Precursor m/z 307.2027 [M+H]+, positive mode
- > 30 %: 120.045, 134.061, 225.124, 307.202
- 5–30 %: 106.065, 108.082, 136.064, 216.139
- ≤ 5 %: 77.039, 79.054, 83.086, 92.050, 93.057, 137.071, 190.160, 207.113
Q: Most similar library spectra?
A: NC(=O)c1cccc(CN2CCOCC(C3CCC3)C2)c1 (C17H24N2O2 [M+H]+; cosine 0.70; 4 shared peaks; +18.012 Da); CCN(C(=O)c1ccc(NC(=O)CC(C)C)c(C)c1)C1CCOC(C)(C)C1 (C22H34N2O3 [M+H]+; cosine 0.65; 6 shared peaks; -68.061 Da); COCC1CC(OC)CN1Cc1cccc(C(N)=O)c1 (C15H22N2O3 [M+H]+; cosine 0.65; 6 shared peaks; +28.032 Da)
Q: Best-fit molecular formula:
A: C17H26N2O3
Q: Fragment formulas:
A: 225.124 C11H17N2O3+, 216.139 C14H18NO+, 134.061 C8H8NO+, 120.045 C7H6NO+, 106.065 C7H8N+
Q: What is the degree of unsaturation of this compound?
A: 6
Q: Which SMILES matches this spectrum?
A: N(C(=O)c1ccc(N(C)C2CCCCC2)cc1)C(CO)CO
Q: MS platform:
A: Bruker timsTOF Pro 2
Q: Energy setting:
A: 20/40/60 eV combined
